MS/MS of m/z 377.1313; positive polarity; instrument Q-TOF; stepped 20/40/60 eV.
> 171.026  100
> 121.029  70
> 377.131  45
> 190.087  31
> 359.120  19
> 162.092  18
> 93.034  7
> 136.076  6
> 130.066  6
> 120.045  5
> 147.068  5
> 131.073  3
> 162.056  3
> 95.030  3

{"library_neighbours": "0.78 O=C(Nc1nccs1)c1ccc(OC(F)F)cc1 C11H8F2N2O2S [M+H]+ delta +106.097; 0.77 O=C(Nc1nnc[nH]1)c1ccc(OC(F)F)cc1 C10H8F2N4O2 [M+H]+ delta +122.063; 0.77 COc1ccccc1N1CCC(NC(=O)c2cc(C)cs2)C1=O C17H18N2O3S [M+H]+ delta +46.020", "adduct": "[M+H]+", "candidate_formulas": "C11H20ClF3N6O3 (+0.7 ppm), C19H18F2N2O4 (+1.5 ppm), C16H31Cl2FS2 (+3.2 ppm), C27H17FO (-6.2 ppm), C17H26ClFN2S2 (+8.0 ppm); 132 CHNOPSFCl formulas within 10 ppm", "formula": "C19H18F2N2O4", "smiles": "COc1ccccc1N1CCC(NC(=O)c2ccc(OC(F)F)cc2)C1=O"}
